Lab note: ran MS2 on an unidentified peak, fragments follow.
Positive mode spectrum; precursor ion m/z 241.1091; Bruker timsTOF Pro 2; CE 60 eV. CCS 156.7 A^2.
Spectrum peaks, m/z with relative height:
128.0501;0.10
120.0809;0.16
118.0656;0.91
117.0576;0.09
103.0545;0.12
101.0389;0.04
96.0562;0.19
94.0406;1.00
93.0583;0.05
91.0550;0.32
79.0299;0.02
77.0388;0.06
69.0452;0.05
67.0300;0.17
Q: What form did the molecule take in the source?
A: [M+H]+
Q: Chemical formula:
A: C13H12N4O
Q: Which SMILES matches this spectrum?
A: Nc1nccnc1C(=O)N1CCc2ccccc21
